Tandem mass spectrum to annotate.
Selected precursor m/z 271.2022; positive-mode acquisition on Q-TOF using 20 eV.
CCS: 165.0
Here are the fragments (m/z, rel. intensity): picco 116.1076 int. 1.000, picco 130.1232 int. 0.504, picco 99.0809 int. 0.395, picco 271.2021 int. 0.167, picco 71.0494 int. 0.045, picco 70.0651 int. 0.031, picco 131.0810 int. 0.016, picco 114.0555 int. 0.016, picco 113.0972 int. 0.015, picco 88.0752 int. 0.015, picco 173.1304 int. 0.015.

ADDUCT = [M+H]+
FRAGMENTS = 130.1232 C7H16NO+; 116.1076 C6H14NO+; 99.0809 C6H11O+
FORMULA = C14H26N2O3
GROUPS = urea
SMILES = CC(C)OC1CC(NC(=O)NC2(C)CCCOC2)C1
NAME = 1-(3-methyloxan-3-yl)-3-[(1s,3s)-3-(propan-2-yloxy)cyclobutyl]urea
